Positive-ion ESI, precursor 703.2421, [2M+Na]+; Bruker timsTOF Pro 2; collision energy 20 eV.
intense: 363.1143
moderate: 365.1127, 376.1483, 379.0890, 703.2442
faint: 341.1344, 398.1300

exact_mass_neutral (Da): 340.1257. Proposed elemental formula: C16H21FN2O3S. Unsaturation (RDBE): 7.
